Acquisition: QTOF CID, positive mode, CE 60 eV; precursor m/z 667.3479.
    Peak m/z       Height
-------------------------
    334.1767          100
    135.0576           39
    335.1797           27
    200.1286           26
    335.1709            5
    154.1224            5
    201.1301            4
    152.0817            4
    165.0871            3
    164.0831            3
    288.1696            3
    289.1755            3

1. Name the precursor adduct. [2M+H]+
2. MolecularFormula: C17H23N3O4
3. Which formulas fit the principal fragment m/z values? 334.1767 C17H24N3O4+; 200.1286 C10H18NO3+; 154.1224 C9H16NO+
4. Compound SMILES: C1CC(C(=O)O)OC1C1CCN(C(=O)c2cc(C3CC3)[nH]n2)CC1
